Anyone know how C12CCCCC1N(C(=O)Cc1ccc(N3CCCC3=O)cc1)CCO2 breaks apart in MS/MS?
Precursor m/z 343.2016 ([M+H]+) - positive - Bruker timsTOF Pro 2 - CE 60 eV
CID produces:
77.0392 <2.7> [C6H5+]; 79.0547 <7.4> [C6H7+]; 81.0701 <10.9> [C6H9+]; 91.0547 <5.6> [C7H7+]; 106.0656 <55.5> [C7H8N+]; 118.0655 <7.8> [C8H8N+]; 119.0735 <10.2> [C8H9N+]; 129.0706 <2.6> [C10H9+]; 131.0862 <17.7> [C10H11+]; 142.1231 <17.2> [C8H16NO+]; 144.0814 <7.2> [C10H10N+]; 145.0893 <2.8> [C10H11N+]; 146.0972 <10.4> [C10H12N+]; 174.0919 <100.0> [C11H12NO+]; 202.0869 <8.8> [C12H12NO2+]
Collision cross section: 190.5
